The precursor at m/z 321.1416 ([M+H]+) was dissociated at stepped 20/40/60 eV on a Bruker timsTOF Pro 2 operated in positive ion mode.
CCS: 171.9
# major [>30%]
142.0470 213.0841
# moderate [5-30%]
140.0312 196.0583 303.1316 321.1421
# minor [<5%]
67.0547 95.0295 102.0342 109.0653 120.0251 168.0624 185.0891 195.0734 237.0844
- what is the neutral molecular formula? C17H18F2N2O2
- Moieties: amide, lactam, benzene ring, aryl fluoride
- Suggested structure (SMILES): O=C(CC1C=CCC1)NC1CCN(c2c(F)cccc2F)C1=O
- Chemical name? 2-(cyclopent-2-en-1-yl)-N-[1-(2,6-difluorophenyl)-2-oxopyrrolidin-3-yl]acetamide
